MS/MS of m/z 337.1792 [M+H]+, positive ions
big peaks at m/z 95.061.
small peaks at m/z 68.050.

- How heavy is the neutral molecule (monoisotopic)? 336.1710
- Which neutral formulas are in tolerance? C17H33ClS2 (+2.1 ppm), C14H26ClFN4O2 (-2.7 ppm), C15H21FN6O2 (+2.7 ppm), C17H27F3OS (-4.6 ppm), C18H20N6O (+6.1 ppm); 40 CHNOPSFCl formulas within 10 ppm
- Which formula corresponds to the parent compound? C15H21FN6O2
- Write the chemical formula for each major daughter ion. 95.061 C5H7N2+
- Substructures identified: amide; tertiary amine; pyrrolidine; pyrazole
- Structure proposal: Cc1nc(C(=O)N(C)CC2CC(F)CN2Cc2ccnn2C)no1
- Instrument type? Bruker timsTOF Pro 2
- Energy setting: 60 eV
- Collision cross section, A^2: 173.1
